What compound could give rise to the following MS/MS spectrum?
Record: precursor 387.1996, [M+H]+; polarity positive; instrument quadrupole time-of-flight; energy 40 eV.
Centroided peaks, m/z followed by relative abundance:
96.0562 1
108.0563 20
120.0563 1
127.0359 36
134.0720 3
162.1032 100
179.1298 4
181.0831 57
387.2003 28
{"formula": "C21H24F2N4O", "groups": "amide; benzene ring; pyrrolidine; aryl fluoride", "smiles": "O=C(NCC1CCCN1c1cccnn1)C1(c2cc(F)cc(F)c2)CCCC1"}
